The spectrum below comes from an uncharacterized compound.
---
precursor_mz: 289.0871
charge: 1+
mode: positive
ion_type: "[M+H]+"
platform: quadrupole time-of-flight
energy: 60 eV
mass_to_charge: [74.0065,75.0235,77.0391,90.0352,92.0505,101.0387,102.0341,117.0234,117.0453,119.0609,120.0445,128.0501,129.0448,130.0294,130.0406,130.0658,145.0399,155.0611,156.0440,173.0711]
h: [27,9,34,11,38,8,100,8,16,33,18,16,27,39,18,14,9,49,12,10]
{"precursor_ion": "C12H13N6OS+", "formula": "C12H12N6OS", "rdbe": "10", "groups": "amide; nitrile; thioether; benzene ring", "smiles": "Cn1nnnc1SCCC(=O)Nc1ccccc1C#N"}
